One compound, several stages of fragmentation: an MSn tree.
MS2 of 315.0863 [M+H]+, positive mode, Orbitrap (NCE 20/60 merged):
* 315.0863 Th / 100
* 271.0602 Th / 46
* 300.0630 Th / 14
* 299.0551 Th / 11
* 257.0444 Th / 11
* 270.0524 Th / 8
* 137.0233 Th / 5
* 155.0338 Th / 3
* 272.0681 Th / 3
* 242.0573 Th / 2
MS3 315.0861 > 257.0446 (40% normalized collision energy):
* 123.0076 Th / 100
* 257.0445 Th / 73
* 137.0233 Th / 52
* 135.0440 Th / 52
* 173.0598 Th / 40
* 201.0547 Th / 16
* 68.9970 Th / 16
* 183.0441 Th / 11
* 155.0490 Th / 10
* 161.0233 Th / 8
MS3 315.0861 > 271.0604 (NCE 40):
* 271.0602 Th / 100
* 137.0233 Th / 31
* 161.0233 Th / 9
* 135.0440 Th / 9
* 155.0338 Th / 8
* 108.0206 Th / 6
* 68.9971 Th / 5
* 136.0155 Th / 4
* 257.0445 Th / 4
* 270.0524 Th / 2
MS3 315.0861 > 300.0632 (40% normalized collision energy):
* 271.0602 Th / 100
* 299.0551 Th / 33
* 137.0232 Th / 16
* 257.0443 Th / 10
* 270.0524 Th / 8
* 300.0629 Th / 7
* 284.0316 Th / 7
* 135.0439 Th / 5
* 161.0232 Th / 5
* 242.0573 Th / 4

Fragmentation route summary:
C17H15O6+ -(C3H6O)-> C14H9O5+
C17H15O6+ -(C2H4O)-> C15H11O5+
C17H15O6+ -(CH3)-> C16H12O6+
1. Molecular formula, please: C17H14O6
2. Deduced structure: COc1cc(OC)c2c(=O)cc(-c3ccc(O)c(O)c3)oc2c1
3. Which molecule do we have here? 5,7-Dimethoxyluteolin
